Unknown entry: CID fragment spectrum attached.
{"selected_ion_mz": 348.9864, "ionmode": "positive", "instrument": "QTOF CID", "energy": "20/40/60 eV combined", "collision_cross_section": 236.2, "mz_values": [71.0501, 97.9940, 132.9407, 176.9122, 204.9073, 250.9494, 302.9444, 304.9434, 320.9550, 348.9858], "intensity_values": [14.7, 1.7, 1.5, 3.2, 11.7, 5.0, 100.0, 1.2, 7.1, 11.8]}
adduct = [M+H]+
formula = C11H13BrN2O4S
smiles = CCOC(=O)c1nc(NC(=O)C2CCCO2)sc1Br
